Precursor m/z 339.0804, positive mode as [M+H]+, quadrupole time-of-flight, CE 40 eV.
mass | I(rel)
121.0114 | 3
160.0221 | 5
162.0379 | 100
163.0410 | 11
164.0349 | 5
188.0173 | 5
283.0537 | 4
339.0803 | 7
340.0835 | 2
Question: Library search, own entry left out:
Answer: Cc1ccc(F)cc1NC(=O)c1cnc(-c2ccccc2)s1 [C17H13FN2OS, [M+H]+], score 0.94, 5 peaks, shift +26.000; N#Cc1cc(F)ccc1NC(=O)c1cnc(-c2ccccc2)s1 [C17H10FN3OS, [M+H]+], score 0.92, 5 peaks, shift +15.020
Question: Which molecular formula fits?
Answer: C18H14N2O3S
Question: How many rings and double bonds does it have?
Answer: 13
Question: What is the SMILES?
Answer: O=C(Nc1ccc2c(c1)OCCO2)c1cnc(-c2ccccc2)s1
